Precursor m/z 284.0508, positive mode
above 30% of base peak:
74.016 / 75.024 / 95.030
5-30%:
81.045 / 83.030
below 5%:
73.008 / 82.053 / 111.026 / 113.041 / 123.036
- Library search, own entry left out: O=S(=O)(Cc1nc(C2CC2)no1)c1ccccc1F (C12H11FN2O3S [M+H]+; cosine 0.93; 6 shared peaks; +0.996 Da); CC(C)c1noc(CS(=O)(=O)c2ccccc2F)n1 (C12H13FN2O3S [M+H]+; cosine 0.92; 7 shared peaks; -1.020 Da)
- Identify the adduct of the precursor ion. [M+H]+
- Formula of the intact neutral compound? C11H10FN3O3S
- Assigned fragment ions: 95.030 C6H4F+
- Identify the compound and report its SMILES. O=S(=O)(Nc1nnc(C2CC2)o1)c1ccccc1F
- Instrument: Bruker timsTOF Pro 2
- Which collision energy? 60 eV
